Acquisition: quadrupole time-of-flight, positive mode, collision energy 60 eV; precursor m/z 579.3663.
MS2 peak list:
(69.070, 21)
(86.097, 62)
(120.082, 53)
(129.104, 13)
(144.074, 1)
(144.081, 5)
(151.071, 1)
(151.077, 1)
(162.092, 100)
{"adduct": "[2M+H]+", "neutral_mass": "289.1790", "formula": "C16H23N3O2", "rdbe": "7", "smiles": "c1c(NC(C)=O)cccc1C(C)NC(=O)NCC1CCC1"}
